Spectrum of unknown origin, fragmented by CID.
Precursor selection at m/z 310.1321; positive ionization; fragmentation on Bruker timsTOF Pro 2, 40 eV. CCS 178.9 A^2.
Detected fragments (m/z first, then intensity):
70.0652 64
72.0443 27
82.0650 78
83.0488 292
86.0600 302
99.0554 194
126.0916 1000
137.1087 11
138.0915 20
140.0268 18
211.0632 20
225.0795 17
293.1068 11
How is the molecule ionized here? [M+H]+
What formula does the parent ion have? C15H21ClN3O2+
What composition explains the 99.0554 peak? C4H7N2O+
Write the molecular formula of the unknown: C15H20ClN3O2
How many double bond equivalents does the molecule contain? 7
Suggested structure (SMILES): CC1(C)CC(=O)NCCN1CC(=O)Nc1cccc(Cl)c1
